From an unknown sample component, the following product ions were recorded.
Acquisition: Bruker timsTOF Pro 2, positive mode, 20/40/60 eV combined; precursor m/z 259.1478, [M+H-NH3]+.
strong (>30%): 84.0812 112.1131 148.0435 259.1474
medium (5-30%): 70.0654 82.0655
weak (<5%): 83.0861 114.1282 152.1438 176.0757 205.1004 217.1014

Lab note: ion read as [M+H-NH3]+, so M = 259.1478 + 16.0193 = 275.1671 Da.
Elemental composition C12H25N3O2S (+1.2 ppm, RDBE 2), picked from 10 formulas within 10 ppm.
Major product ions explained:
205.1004 C8H17N2O2S+, loss of C4H6
148.0435 C5H10NO2S+, loss of C7H13N
112.1131 C7H14N+, loss of C5H9NO2S
84.0812 C5H10N+, loss of C7H13NO2S; tetrahydropyridinium (piperidine type)
83.0861 C6H11+, loss of C6H12N2O2S
82.0655 C5H8N+, loss of C7H15NO2S
70.0654 C4H8N+, loss of C8H15NO2S
Proposed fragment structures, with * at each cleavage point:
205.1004 *N(C)S(=O)(=O)N1CCC(CC)CC1
112.1131 *N1CCC(CC)CC1
70.0654 *C1CC(N)C1
The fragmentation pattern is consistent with CCC1CCN(S(=O)(=O)N(C)C2CC(N)C2)CC1, formula C12H25N3O2S.
